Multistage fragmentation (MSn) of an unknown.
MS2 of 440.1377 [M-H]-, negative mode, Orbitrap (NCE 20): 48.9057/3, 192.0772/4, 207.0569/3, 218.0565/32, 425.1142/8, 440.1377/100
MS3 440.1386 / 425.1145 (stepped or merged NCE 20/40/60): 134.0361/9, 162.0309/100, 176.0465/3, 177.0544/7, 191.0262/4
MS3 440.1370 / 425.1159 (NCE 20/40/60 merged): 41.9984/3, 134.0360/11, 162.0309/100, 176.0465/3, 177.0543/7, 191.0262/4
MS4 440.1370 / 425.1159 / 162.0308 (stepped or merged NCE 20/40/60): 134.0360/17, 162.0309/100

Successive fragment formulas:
C21H19FN5O5-, minus CH3 gives C20H16FN5O5-
C21H19FN5O5-, minus CH3 gives C20H16FN5O5-
Question: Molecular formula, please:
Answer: C21H20FN5O5
Question: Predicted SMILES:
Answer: COc1cc2nc(NC(=O)CN3C(=O)NC(C)(c4ccc(F)cc4)C3=O)[nH]c2cc1OC
